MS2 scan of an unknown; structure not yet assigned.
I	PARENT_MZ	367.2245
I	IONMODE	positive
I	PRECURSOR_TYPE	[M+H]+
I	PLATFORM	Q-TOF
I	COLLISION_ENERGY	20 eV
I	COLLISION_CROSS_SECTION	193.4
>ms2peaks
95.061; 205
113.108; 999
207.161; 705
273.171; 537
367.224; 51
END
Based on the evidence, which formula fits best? C20H26N6O
Any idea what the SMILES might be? Cc1ccc(-c2noc(C(C)N3CCN(Cc4c[nH]nc4C)CC3)n2)cc1
